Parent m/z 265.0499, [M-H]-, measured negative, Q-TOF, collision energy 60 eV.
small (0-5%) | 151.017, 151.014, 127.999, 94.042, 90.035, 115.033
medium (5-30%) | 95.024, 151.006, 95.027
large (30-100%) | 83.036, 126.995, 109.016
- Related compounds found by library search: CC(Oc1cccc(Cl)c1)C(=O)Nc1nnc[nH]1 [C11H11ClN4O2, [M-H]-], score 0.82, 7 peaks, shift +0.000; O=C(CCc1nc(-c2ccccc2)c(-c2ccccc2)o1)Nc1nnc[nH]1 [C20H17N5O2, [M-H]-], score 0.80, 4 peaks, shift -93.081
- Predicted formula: C11H11ClN4O2
- Write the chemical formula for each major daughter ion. 126.995 C6H4ClO-; 109.016 C3HN4O-; 83.036 C2H3N4-
- Annotated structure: CC(Oc1ccccc1Cl)C(=O)Nc1nnc[nH]1
